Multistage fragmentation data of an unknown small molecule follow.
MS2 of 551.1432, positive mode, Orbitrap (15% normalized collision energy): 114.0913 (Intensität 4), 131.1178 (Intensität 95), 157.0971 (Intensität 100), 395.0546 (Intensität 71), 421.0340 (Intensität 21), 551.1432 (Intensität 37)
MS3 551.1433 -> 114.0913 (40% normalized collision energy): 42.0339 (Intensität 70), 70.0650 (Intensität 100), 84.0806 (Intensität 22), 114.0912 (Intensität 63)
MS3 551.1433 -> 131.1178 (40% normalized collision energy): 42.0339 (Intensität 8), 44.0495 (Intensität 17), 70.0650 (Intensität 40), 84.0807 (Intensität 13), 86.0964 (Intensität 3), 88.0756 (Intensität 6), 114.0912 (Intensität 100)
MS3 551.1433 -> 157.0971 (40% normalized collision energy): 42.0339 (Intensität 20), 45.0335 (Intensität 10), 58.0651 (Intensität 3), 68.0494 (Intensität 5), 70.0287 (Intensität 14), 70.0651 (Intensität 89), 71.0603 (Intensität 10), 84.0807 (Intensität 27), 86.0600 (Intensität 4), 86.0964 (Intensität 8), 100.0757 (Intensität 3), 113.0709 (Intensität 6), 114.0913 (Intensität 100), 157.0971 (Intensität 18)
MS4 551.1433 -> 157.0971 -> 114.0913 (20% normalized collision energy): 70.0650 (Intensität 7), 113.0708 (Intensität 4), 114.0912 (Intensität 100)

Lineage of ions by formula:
C25H24FN8O2S2+ -(C19H12FN7OS2)-> C6H12NO+
C25H24FN8O2S2+ -(C19H9FN6OS2)-> C6H15N2O+
C25H24FN8O2S2+ -(C18H11FN6S2)-> C7H13N2O2+ -(CHNO)-> C6H12NO+
Adduct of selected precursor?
[M+H]+
What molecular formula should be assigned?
C25H23FN8O2S2
Class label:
Organoheterocyclic compounds > Diazines > Pyridazines and derivatives
Compound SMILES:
O=C(NCCN1CCOCC1)Nc1nc2ccc(Sc3nnc4ccc(-c5ccc(F)cc5)nn34)cc2s1
